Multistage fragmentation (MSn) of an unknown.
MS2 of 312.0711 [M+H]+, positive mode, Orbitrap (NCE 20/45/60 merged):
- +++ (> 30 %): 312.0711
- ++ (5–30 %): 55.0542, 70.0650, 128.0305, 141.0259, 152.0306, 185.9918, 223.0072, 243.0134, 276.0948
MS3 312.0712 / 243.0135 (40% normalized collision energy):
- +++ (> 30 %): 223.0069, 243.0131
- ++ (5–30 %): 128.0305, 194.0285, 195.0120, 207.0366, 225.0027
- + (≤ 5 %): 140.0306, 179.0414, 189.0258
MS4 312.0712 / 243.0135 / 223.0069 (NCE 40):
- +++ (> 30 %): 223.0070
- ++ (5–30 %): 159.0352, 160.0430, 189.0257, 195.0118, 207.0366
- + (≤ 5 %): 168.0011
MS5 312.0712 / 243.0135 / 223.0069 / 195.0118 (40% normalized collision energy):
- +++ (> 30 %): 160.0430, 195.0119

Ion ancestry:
C14H13ClF2N3O+, minus C4H7N gives C10H6ClF2N2O+, minus FH gives C10H5ClFN2O+, minus CO gives C9H5ClFN2+
1. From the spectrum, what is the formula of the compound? C14H12ClF2N3O
2. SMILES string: O=c1c(Cl)c(N2CCCC2)cnn1-c1ccc(F)cc1F
